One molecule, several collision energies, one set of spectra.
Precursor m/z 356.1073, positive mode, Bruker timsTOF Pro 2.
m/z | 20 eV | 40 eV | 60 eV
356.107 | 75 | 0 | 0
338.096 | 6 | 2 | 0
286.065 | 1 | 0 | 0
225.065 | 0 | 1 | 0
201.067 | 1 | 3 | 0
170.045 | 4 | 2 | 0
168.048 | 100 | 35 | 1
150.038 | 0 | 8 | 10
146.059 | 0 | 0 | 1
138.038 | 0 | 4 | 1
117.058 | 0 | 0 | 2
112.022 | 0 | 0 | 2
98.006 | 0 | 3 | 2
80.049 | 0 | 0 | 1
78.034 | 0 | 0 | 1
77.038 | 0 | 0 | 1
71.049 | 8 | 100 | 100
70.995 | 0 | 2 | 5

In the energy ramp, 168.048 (C8H10NOS+) starts as the base peak and 71.049 (C4H7O+) ends as it.
adduct	[M+H]+
fragments	168.048 C8H10NOS+, 71.049 C4H7O+
formula	C18H17N3O3S
smiles	c1cnc(Oc2cccc(OCc3csc(C4CCCO4)n3)c2)nc1
name	2-(3-{[2-(oxolan-2-yl)-1,3-thiazol-4-yl]methoxy}phenoxy)pyrimidine
